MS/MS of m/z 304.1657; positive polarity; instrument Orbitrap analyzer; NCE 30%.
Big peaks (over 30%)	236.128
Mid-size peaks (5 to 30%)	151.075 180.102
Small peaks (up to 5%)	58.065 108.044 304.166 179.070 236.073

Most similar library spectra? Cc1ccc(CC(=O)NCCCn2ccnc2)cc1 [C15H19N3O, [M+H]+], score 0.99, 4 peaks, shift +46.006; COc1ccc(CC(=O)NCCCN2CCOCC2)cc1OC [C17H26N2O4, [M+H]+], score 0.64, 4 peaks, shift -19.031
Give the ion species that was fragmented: [M+H]+
Deduce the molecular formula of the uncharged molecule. C16H21N3O3
Determine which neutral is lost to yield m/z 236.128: C3H4N2
What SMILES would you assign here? COc1ccc(CC(=O)NCCCn2ccnc2)cc1OC
